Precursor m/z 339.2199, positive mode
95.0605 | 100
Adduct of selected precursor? [M+H]+. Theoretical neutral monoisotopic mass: 338.2118. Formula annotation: C17H27FN4O2. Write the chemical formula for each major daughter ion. 95.0605 C5H7N2+. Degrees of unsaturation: 6. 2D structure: CCOC1CC(C(=O)NCC2CC(F)CN2Cc2cnn(C)c2)C1. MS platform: Bruker timsTOF Pro 2. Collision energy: 60 eV. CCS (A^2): 180.6.
